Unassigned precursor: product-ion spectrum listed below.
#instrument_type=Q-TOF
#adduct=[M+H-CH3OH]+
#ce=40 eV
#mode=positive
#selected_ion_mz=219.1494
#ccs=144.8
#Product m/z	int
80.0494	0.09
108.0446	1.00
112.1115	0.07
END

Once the [M+H-CH3OH]+ adduct is accounted for, M = 219.1494 + 31.0189 = 250.1683 Da.
Of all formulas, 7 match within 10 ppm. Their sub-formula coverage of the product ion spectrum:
C14H22N2O2 +0.8 ppm, 100%
C11H23FN2O3 -3.7 ppm, 6%
C12H27O3P -5.8 ppm, 0%
C7H19FN8O +7.0 ppm, 8%
Only C14H22N2O2 explains m/z 112.1115, assigning it to C7H14N+; C7H19FN8O does not.
The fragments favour C14H22N2O2 (+0.8 ppm; RDBE 5).
My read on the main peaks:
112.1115 C7H14N+, loss of C6H5NO
108.0446 C6H6NO+, loss of C7H13N
80.0494 C5H6N+, loss of C8H13NO
Bond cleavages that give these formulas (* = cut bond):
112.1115 *CC1CCCCN(*)C1
108.0446 *C(=O)c1[nH]ccc1C
80.0494 *c1[nH]ccc1C
Match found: C14H22N2O2 / COCC1CCCCN(C(=O)c2[nH]ccc2C)C1
This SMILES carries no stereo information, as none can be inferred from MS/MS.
